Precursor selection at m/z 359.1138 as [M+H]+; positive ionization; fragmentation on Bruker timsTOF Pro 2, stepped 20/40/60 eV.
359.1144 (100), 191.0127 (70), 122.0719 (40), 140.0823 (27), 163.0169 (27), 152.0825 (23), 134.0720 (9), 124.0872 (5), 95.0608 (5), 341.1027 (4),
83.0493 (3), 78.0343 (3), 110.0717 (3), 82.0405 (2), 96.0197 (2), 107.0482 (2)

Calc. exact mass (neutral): 358.1053
Which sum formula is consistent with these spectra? C15H14F4N4O2
Can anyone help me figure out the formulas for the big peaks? 341.1027 C15H13F4N4O+; 163.0169 C7H3F4+; 140.0823 C6H10N3O+; 124.0872 C6H10N3+; 83.0493 C5H7O+
Unsaturation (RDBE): 9
Predicted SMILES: O=C(NCC1CCOC1c1ncn[nH]1)c1ccc(F)c(C(F)(F)F)c1
